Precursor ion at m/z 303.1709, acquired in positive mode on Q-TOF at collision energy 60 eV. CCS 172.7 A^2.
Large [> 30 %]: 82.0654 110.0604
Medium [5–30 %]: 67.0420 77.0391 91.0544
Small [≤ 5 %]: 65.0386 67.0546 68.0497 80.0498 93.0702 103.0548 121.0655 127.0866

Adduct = [M+H]+
Neutral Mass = 302.1630
Formula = C17H22N2O3
Fragments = 110.0604 C6H8NO+, 82.0654 C5H8N+, 67.0420 C4H5N+
Diagnostic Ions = 77.0391 = phenyl
Rdbe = 8
Smiles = O=C(NC1CC(=O)N(CCOc2ccccc2)C1)C1CCC1
